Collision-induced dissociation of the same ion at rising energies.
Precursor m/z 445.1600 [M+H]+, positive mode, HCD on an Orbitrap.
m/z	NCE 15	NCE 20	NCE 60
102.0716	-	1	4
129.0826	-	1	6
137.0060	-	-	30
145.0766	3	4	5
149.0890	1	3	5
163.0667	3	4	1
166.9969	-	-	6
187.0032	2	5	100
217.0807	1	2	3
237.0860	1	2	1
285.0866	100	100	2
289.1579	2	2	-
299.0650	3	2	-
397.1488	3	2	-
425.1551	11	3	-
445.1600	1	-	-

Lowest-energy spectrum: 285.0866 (C13H15F2N2OS+) on top. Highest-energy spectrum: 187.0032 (C8H5F2OS+) on top.
Write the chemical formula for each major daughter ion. 425.1551 C21H22FN6OS+, 285.0866 C13H15F2N2OS+, 187.0032 C8H5F2OS+, 137.0060 C7H5OS+. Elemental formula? C21H22F2N6OS. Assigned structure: Cc1ccc(-n2nnnc2CN2CCN(C(=O)c3ccccc3SC(F)F)CC2)cc1.
